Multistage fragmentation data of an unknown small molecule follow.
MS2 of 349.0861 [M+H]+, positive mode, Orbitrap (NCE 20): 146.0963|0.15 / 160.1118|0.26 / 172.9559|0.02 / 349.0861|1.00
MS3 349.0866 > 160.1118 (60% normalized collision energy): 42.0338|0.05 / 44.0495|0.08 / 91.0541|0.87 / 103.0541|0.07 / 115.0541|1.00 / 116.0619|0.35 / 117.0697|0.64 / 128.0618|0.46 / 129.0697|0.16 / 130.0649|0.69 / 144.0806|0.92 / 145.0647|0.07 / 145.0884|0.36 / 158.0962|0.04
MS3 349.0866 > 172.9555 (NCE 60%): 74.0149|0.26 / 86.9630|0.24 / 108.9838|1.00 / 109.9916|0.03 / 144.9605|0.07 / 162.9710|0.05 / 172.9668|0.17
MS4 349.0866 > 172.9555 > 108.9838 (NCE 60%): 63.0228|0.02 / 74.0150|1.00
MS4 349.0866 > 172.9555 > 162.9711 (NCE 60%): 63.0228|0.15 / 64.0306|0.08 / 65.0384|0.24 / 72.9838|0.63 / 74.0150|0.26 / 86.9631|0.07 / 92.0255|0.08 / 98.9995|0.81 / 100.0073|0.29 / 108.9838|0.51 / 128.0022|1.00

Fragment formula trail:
C18H19Cl2N2O+ -(C7H5Cl2NO)-> C11H14N+
C18H19Cl2N2O+ -(C11H16N2)-> C7H3Cl2O+ -(CHClO)-> C6H2Cl+
Formula: C18H18Cl2N2O
Smiles: c1(Cl)cc(C(=O)NCC2c3ccccc3CCN2C)ccc1Cl
Name: BPR1M97
